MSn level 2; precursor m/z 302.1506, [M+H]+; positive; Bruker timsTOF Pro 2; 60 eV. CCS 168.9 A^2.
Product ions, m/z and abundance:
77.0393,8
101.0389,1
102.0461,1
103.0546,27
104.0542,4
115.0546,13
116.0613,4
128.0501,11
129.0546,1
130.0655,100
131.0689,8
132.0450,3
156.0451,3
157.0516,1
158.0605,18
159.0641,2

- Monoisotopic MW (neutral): 301.1426
- Which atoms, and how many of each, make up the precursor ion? C16H20N3O3+
- Can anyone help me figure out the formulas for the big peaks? 158.0605 C10H8NO+; 156.0451 C10H6NO+; 130.0655 C9H8N+; 128.0501 C9H6N+; 77.0393 C6H5+
- Calculated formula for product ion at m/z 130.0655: C9H8N+
- Name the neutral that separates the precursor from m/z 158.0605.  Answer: C6H12N2O2
- Any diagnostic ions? 77.0393 = phenyl
- Formula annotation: C16H19N3O3
- Compute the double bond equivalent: 9
- Present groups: amide; alcohol; tertiary amine; benzene ring; pyridine; piperidine
- Structure, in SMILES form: NC(=O)C1(O)CCCN(Cc2cc3ccccc3[nH]c2=O)C1
